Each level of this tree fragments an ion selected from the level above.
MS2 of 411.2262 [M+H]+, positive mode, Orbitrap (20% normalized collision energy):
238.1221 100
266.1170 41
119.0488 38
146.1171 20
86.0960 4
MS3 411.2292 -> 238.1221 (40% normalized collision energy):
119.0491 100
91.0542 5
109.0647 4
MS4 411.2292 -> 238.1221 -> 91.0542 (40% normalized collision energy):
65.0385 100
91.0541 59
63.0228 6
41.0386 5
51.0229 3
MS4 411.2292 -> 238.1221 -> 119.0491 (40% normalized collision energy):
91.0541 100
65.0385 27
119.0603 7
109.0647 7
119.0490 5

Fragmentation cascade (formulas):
C24H31N2O4+ -(C8H15NO3)-> C16H16NO+ -(C9H9NO)-> C7H7+
C24H31N2O4+ -(C8H15NO3)-> C16H16NO+ -(C8H9N)-> C8H7O+
1. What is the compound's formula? C24H30N2O4
2. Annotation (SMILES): COC(=O)C(CC(C)C)NC(=O)C(Cc1ccccc1)NC(=O)c1ccc(C)cc1
